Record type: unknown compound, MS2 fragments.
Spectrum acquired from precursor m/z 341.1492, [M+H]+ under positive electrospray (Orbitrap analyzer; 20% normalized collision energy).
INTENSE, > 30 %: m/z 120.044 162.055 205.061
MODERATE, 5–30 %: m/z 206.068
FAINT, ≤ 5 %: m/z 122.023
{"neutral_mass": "340.1423", "precursor_ion": "C19H21N2O4+", "fragments": "206.068 C10H10N2O3+; 205.061 C10H9N2O3+", "formula": "C19H20N2O4", "rdbe": "11", "groups": "amide, benzene ring, furan", "smiles": "CCCc1ccc(OCc2ccc(C(=O)Nc3cc(C)on3)o2)cc1"}
